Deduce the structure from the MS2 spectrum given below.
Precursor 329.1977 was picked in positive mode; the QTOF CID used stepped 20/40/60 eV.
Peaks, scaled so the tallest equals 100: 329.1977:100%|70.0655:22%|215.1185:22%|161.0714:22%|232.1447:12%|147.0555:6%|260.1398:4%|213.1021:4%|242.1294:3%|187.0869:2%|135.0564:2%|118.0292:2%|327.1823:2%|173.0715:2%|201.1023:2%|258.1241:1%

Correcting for [M+H]+, the parent compound comes out at 329.1977 - 1.0073 = 328.1904 Da.
Of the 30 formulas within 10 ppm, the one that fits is C18H24N4O2 (+1.5 ppm, RDBE 9).
Product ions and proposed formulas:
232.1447 C13H18N3O+, loss of C5H7NO
215.1185 C13H15N2O+, loss of C5H10N2O
161.0714 C9H9N2O+, loss of C9H16N2O
147.0555 C8H7N2O+, loss of C10H18N2O
70.0655 C4H8N+, loss of C14H17N3O2; pyrrolinium (proline/pyrrolidine immonium)
Here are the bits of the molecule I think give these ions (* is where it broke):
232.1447 *NCC1CCCN(c2nccc3occc23)C1
215.1185 *CC1CCCN(c2nccc3occc23)C1
70.0655 *C1CCCN1
Structure: C1CC(CNC(=O)C2CCCN2)CN(c2nccc3occc23)C1 (C18H24N4O2).
Note: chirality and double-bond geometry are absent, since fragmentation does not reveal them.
